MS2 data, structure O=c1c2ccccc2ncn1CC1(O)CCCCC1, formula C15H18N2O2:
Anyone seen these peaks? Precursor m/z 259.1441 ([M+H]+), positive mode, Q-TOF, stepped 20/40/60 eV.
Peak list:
147.057/100%
259.145/74%
130.031/9%
92.050/7%
120.046/6%
102.034/4%
104.050/3%
95.086/3%
129.046/3%
148.040/2%
77.039/2%
Collision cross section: 158.8
